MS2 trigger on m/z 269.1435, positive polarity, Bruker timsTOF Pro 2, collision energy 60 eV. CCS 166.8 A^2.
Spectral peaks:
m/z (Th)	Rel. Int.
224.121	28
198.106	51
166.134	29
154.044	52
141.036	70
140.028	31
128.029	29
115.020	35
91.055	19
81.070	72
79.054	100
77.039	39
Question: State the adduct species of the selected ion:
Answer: [M+H]+
Question: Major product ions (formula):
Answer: 198.106 C9H16N3S+; 154.044 C6H8N3S+; 81.070 C6H9+
Question: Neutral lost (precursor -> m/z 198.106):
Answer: C3H5NO
Question: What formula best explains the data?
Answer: C12H20N4OS
Question: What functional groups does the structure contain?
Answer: amide; thioether
Question: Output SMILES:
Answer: CC(Sc1nc(CCC2CCCC2)n[nH]1)C(N)=O
